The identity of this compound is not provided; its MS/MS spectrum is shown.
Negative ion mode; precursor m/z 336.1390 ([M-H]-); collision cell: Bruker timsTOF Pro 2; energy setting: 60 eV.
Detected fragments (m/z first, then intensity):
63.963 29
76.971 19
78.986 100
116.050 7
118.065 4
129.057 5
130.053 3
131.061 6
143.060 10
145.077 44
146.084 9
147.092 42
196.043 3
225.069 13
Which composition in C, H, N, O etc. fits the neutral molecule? C16H23N3O3S. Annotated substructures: aniline nitrogen; sulfonamide; urea; benzene ring; prenyl. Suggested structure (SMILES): c12c(cccc1NS(C)(=O)=O)CN(C(=O)NCC=C(C)C)CC2.
